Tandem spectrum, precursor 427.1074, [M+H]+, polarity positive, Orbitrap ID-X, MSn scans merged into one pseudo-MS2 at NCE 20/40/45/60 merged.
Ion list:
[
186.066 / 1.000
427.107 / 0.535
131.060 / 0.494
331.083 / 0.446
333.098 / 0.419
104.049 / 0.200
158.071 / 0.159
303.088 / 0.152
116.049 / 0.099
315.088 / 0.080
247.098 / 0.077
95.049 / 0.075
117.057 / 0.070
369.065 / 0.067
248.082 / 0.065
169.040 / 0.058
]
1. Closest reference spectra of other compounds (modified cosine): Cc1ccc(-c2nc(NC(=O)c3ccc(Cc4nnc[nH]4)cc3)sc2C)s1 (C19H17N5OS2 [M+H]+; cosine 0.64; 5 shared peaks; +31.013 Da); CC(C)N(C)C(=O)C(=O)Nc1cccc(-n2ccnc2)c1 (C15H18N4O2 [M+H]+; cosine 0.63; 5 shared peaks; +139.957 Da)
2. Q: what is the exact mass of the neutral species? 426.0998
3. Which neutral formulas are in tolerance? C20H18N4O5S (+0.8 ppm), C19H23ClN2O5S (-3.5 ppm), C19H20ClF5O3 (-4.7 ppm); 135 CHNOPSFCl formulas within 5 ppm
4. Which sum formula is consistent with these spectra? C20H18N4O5S
5. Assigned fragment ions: 369.065 C17H13N4O4S+, 333.098 C18H13N4O3+, 331.083 C18H11N4O3+, 315.088 C18H11N4O2+, 303.088 C17H11N4O2+, 95.049 C6H7O+
6. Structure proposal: COc1cccc(-c2nc3c(c(S(C)(=O)=O)nn3-c3ccccc3)c(=O)[nH]2)c1OC
7. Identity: 6-(2,3-dimethoxyphenyl)-3-(methylsulfonyl)-1-phenyl-1,5-dihydro-4H-pyrazolo[3,4-d]pyrimidin-4-one
